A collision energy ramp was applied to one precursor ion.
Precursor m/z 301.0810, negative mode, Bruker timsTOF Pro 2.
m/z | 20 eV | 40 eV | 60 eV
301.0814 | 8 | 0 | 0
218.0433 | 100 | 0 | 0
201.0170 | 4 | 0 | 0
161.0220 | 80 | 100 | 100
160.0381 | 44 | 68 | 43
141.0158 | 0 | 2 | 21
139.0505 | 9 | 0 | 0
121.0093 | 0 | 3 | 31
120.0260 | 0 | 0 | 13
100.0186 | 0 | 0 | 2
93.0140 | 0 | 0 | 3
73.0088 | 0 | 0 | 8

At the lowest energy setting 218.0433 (C9H7F3NO2-) is the base peak; at the highest, 161.0220 (C7H4F3O-) is.
1. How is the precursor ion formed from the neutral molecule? [M-H]-
2. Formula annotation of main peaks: 218.0433 C9H7F3NO2-; 161.0220 C7H4F3O-; 141.0158 C7H3F2O-; 121.0093 C7H2FO-
3. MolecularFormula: C13H13F3N2O3
4. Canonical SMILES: O=C(COc1cccc(C(F)(F)F)c1)NC(=O)NC1CC1
